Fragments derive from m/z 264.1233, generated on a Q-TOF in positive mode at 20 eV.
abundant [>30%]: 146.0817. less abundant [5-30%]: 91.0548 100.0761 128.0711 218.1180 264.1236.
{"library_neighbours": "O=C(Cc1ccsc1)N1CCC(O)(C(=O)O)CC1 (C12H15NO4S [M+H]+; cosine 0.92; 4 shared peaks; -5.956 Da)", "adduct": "[M+H]+", "formula": "C14H17NO4", "fragments": "218.1180 C13H16NO2+; 146.0817 C6H12NO3+; 128.0711 C6H10NO2+; 100.0761 C5H10NO+; 91.0548 C7H7+", "smiles": "O=C(Cc1ccccc1)N1CCCC(O)(C(=O)O)C1"}
